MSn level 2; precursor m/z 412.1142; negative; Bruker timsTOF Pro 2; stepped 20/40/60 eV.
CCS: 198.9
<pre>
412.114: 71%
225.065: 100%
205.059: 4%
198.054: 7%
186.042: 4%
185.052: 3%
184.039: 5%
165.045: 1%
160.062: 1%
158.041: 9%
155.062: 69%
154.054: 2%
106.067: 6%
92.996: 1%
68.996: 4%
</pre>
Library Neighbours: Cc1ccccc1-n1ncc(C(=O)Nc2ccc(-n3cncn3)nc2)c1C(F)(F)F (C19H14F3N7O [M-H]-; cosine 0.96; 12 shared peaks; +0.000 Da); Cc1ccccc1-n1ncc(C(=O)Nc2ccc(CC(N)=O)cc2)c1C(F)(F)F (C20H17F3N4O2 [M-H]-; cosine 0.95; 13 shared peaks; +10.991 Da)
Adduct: [M-H]-
Formula: C19H14F3N7O
Fragments: 225.065 C11H8F3N2-, 205.059 C11H7F2N2-, 186.042 C8H4N5O-, 155.062 C10H7N2-, 68.996 CF3-
Smiles: Cc1ccccc1-n1ncc(C(=O)Nc2ccc(-n3nccn3)nc2)c1C(F)(F)F
Name: 1-(2-methylphenyl)-N-[6-(2H-1,2,3-triazol-2-yl)pyridin-3-yl]-5-(trifluoromethyl)-1H-pyrazole-4-carboxamide
